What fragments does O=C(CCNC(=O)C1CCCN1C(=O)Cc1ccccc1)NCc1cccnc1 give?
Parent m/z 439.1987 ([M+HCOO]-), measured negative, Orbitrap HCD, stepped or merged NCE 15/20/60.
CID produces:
41.9981:8[CNO-] 44.9978:10 106.0657:17[C7H8N-] 113.0715:39[C5H9N2O-] 149.0714:19[C8H9N2O-] 161.0713:34[C9H9N2O-] 178.0980:2[C9H12N3O-] 275.1511:100[C14H19N4O2-] 393.1930:96[C22H25N4O3-]
